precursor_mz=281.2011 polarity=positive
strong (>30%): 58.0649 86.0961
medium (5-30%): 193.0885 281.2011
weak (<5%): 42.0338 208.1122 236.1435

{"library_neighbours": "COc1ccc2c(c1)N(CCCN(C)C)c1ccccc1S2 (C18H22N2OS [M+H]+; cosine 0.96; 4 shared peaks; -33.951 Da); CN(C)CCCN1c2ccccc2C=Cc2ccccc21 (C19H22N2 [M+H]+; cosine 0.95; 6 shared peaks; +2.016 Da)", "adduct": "[M+H]+", "formula": "C19H24N2", "precursor_ion": "C19H25N2+", "fragments": "193.0885 C14H11N+, 86.0961 C5H12N+, 58.0649 C3H8N+", "diagnostic_ions": "58.0649 = dimethyliminium", "class": "Organoheterocyclic compounds > Benzazepines > Dibenzazepines", "groups": "tertiary amine, aniline nitrogen, benzene ring", "smiles": "CN(C)CCCN1c2ccccc2CCc2ccccc21", "name": "imipramine", "instrument": "Orbitrap ID-X", "collision_energy": "stepped or merged NCE 20/30/60"}
